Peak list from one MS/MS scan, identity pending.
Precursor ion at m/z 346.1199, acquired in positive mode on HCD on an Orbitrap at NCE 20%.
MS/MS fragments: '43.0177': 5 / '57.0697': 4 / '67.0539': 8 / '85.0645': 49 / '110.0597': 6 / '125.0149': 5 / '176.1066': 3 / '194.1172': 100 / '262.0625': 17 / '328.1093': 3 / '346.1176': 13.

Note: [M+H]+ assumed; M = 346.1199 - 1.0073 = 345.1126 Da.
A 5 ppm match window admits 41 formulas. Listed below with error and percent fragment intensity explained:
C18H20NO4P -1.1 ppm, 100%
C19H20ClNO3 -1.6 ppm, 100%
C11H20N7O2PS -3.1 ppm, 100%
Coverage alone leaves C19H20ClNO3 and C18H20NO4P tied. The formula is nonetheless C19H20ClNO3 (-1.6 ppm, RDBE 10).
What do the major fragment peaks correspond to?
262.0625 C14H13ClNO2+, loss of C5H8O
194.1172 C11H16NO2+, loss of C8H5ClO
125.0149 C7H6Cl+, loss of C12H15NO3; chlorobenzyl
110.0597 C6H8NO+, loss of C13H13ClO2
85.0645 C5H9O+, loss of C14H12ClNO2
67.0539 C5H7+, loss of C14H14ClNO3
57.0697 C4H9+, loss of C15H12ClNO3; butyl cation
43.0177 C2H3O+, loss of C17H18ClNO2
Likely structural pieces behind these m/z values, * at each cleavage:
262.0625 *Oc1ccccc1NC(=O)Cc1ccc(Cl)cc1
194.1172 *Nc1ccccc1OCC1CCCO1
125.0149 *Cc1ccc(Cl)cc1
110.0597 *Nc1ccccc1O*
Our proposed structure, N(C(=O)Cc1ccc(Cl)cc1)c1ccccc1OCC1CCCO1, matches the formula C19H20ClNO3.
